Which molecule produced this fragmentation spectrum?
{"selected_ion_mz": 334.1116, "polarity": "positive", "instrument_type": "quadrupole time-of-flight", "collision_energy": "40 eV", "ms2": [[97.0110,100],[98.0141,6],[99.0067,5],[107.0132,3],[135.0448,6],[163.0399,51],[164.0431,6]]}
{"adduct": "[M+H]+", "neutral_mass": "333.1035", "formula": "C17H19NO4S", "rdbe": "9", "groups": "amide, methoxy, benzene ring, thiophene", "smiles": "COCCN(Cc1cccs1)C(=O)c1ccc2c(c1)OCCO2"}
